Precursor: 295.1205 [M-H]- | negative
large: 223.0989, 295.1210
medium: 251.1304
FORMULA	C16H16N4O2
FRAGMENTS	251.1304 C15H15N4-; 223.0989 C13H11N4-
SMILES	c1(CCCC(=O)O)nc2ccccc2c2nc(C3CC3)nn12
INSTRUMENT	Bruker timsTOF Pro 2
COLLISION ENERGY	20 eV
CCS	173.0
